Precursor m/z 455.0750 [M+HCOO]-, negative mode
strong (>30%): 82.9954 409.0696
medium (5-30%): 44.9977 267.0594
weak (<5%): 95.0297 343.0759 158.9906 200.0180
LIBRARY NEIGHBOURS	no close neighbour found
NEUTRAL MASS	410.0770
CANDIDATE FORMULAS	C18H19FN2O4S2 (-0.6 ppm), C13H28ClO6PS2 (+3.5 ppm), C16H19ClN6OS2 (+4.3 ppm), C23H16F2O3S (-4.9 ppm); 127 CHNOPSFCl formulas within 5 ppm
FORMULA	C18H19FN2O4S2
FRAGMENTS	409.0696 C18H18FN2O4S2-, 95.0297 C6H4F-, 82.9954 C4H3S-
NEUTRAL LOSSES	CH2O2 (formic acid from the adduct) to 409.0696
RDBE	10
SMILES	COc1ccc(F)cc1S(=O)(=O)N1CC2CC1CC2NC(=O)c1cccs1
INSTRUMENT	Orbitrap ID-X
COLLISION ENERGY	stepped or merged NCE 15/20/60
